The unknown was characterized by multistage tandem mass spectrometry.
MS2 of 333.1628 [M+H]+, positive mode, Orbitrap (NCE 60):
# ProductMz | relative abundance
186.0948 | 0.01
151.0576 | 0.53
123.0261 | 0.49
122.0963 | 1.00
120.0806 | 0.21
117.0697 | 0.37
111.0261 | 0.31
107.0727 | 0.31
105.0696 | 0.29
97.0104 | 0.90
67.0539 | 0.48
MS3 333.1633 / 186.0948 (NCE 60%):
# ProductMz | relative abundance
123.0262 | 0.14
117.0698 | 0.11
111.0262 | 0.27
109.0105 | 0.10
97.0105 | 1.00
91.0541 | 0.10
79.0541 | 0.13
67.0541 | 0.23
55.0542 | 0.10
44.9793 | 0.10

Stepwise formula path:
C18H25N2O2S+, minus C9H9NO gives C9H16NOS+
formula: C18H24N2O2S
smiles: Cc1ccc(NC(=O)NCCC(CCO)c2cccs2)cc1C
